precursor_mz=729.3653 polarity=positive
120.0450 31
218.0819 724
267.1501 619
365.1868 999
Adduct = [2M+H]+
Formula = C22H24N2O3
Smiles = Cc1cccc2c1CCN(C(=O)c1cccc(NC(=O)C3CCCO3)c1)C2
Instrument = Bruker timsTOF Pro 2
Collision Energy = 60 eV
Ccs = 263.1
